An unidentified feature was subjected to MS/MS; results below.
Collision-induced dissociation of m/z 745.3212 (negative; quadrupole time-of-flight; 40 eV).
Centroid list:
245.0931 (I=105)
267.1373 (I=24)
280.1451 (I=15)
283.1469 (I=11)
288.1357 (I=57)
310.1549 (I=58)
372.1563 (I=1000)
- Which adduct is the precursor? [2M-H]-
- Precursor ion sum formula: C38H45N6O10-
- Which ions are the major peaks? 372.1563 C19H22N3O5-; 310.1549 C18H20N3O2-; 288.1357 C15H18N3O3-
- Assigned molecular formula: C19H23N3O5
- Substructures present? carboxylic acid; amide; benzene ring; morpholine
- Best-matching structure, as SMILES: CC(C)(C)c1noc(-c2ccccc2C(=O)N2CCOC(CC(=O)O)C2)n1
- What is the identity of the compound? 2-{4-[2-(3-tert-butyl-1,2,4-oxadiazol-5-yl)benzoyl]morpholin-2-yl}acetic acid
